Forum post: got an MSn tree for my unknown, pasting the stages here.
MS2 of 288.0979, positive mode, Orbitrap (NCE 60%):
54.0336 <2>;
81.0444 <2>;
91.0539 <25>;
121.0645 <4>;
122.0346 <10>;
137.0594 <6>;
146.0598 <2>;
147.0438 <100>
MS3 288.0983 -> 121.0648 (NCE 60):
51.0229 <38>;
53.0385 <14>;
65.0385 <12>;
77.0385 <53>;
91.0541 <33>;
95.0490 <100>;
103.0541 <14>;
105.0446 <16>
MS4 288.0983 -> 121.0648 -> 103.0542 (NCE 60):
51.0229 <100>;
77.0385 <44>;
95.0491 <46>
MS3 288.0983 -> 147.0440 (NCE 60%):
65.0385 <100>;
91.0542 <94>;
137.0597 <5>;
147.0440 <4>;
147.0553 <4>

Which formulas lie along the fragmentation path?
C14H14N3O4+ -(C6H5N3O3)-> C8H9O+ -(H2O)-> C8H7+
C14H14N3O4+ -(C5H7N3O2)-> C9H7O2+
Adduct: [M+H]+
Formula: C14H13N3O4
Smiles: O=C(O)Cn1ccc(NC(=O)c2ccc3c(c2)CCO3)n1
